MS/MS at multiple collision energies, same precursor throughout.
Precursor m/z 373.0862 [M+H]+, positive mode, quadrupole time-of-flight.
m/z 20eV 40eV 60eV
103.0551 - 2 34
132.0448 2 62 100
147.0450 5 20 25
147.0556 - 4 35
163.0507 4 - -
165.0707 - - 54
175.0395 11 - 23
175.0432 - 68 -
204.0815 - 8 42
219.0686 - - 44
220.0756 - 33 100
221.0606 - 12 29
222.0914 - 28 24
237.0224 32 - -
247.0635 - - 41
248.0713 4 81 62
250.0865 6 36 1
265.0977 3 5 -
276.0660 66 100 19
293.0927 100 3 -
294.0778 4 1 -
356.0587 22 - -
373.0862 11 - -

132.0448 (C8H6NO+) becomes the base peak at high energy, while 293.0927 (C17H13N2O3+) holds that role at low energy.
fragments	356.0587 C18H14NO5S+; 293.0927 C17H13N2O3+; 276.0660 C17H10NO3+; 250.0865 C16H12NO2+; 248.0713 C16H10NO2+; 237.0224 C11H9O4S+; 222.0914 C15H12NO+; 221.0606 C15H9O2+
formula	C18H16N2O5S
smiles	CS(=O)(=O)Cc1c(C(=O)Nc2cccc(C(N)=O)c2)oc2ccccc12
name	N-(3-carbamoylphenyl)-3-(methanesulfonylmethyl)-1-benzofuran-2-carboxamide
